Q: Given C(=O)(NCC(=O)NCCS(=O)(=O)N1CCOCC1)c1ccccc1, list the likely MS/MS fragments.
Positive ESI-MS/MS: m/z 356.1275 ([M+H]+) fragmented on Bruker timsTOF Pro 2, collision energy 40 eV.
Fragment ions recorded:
s > 30 % | 105.0340
m 5–30 % | 77.0387 / 88.0764 / 134.0601
w ≤ 5 % | 108.0120 / 166.0533 / 195.0810
Collision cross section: 185.9
